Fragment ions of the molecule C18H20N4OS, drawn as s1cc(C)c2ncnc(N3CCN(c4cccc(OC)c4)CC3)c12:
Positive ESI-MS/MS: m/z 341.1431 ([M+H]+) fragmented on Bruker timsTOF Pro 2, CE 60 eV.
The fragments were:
big peaks [over 30%] | 149.0175 [C7H5N2S+] 151.0329 [C7H7N2S+] 165.0485 178.0440 [C8H8N3S+]
mid-size peaks [5 to 30%] | 77.0385 [C6H5+] 97.0110 105.0575 [C7H7N+] 107.0493 [C7H7O+] 120.0445 [C7H6NO+] 124.0219 138.0373 148.0221 148.0766 [C9H10NO+] 164.0407 190.0440 [C9H8N3S+] 192.0597 [C9H10N3S+]
Ion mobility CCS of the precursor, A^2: 184.2
